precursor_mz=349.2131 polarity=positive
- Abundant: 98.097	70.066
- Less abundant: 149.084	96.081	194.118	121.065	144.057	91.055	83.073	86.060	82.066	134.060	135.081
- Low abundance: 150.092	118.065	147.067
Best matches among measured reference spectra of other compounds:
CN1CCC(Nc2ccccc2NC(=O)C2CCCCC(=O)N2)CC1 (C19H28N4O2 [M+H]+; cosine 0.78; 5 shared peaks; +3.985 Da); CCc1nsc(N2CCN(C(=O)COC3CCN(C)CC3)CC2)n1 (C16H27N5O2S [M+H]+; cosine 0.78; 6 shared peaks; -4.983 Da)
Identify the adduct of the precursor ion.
[M+H]+
Monoisotopic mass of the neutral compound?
348.2049
Candidate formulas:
C12H25F5N6 (-0.8 ppm), C19H28N2O4 (+2.6 ppm), C17H27F3N2O2 (+9.7 ppm); 31 CHNOPSFCl formulas within 10 ppm
Formula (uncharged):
C19H28N2O4
Which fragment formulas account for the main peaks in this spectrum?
194.118 C11H16NO2+; 149.084 C9H11NO+; 144.057 C10H8O+; 121.065 C8H9O+; 98.097 C6H12N+; 96.081 C6H10N+; 91.055 C7H7+; 70.066 C4H8N+
Marker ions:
91.055 = benzyl/tropylium
Unsaturation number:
7
Detected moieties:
amide; methoxy; tertiary amine; benzene ring; piperidine; morpholine
What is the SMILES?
COc1cccc(C2CN(C(=O)COC3CCN(C)CC3)CCO2)c1
MS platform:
Bruker timsTOF Pro 2
Collision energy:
60 eV
CCS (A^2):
189.9
